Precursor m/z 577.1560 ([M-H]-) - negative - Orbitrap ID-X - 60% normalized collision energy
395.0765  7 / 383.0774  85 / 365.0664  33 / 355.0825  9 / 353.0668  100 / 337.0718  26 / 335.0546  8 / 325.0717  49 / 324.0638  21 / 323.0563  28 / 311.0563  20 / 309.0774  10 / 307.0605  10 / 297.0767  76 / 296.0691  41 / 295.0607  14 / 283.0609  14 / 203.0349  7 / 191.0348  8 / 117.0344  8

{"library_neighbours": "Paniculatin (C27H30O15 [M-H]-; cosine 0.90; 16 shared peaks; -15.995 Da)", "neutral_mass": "578.1636", "formula": "C27H30O14", "precursor_ion": "C27H29O14-", "fragments": "383.0774 C20H15O8-, 353.0668 C19H13O7-, 297.0767 C17H13O5-", "np_class": "Shikimates and Phenylpropanoids / Flavonoids / Flavones", "groups": "phenol; alcohol; benzene ring", "smiles": "CC1OC(c2c(O)c(C3OC(CO)C(O)C(O)C3O)c3oc(-c4ccc(O)cc4)cc(=O)c3c2O)C(O)C(O)C1O", "name": "Isoviolanthin", "main_family": "Marattiaceae"}
